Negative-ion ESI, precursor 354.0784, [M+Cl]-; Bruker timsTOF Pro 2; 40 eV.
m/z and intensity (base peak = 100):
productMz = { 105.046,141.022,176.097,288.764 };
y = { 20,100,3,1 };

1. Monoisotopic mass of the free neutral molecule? 319.1088
2. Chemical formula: C16H18ClN3O2
3. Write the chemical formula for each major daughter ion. 141.022 C6H6ClN2-; 105.046 C6H5N2-
4. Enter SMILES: c1cnc(C)c(Cl)c1NC(=O)NC(CO)Cc1ccccc1
